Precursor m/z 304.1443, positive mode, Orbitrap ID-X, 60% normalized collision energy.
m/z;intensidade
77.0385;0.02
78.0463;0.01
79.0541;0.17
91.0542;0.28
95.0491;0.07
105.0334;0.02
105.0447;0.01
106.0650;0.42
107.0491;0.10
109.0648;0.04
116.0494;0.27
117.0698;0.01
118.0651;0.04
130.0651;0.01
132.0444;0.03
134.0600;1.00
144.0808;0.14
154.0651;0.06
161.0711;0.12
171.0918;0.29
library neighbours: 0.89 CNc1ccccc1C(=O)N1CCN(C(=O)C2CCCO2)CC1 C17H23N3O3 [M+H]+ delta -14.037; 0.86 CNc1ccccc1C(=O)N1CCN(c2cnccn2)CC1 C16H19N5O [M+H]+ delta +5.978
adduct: [M+H]+
candidate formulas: C19H17N3O (-0.5 ppm), C9H15F2N9O (+0.9 ppm), C11H21N5O3S (+1.7 ppm), C9H23FN3O5P (+3.6 ppm), C7H20F2N7O2P (-4.6 ppm); 14 CHNOPSFCl formulas within 5 ppm
formula: C19H17N3O
fragments: 171.0918 C11H11N2+, 161.0711 C9H9N2O+, 144.0808 C10H10N+, 134.0600 C8H8NO+, 116.0494 C8H6N+, 106.0650 C7H8N+, 91.0542 C7H7+, 79.0541 C6H7+
class: Indoles and derivatives / Pyridoindoles
np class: Alkaloids / Anthranilic acid alkaloids
name: Evodiamine
smiles: CN1c2ccccc2C(=O)N2CCc3c([nH]c4ccccc34)C21
reported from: Tetradium ruticarpum, Zanthoxylum rhetsum
